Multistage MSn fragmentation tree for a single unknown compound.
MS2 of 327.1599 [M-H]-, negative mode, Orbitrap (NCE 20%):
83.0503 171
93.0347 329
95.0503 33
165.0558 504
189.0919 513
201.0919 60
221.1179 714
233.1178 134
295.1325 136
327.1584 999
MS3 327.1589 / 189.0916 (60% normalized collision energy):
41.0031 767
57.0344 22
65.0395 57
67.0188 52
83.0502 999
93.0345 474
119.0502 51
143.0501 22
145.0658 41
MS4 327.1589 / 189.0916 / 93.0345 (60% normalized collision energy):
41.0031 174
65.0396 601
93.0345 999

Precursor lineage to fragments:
C20H23O4-, minus C8H10O2 gives C12H13O2-, minus C6H8O gives C6H5O-
Neutral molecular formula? C20H24O4. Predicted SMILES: c1cc(CCC(CC(=O)CCc2ccc(O)cc2)OC)ccc1O.
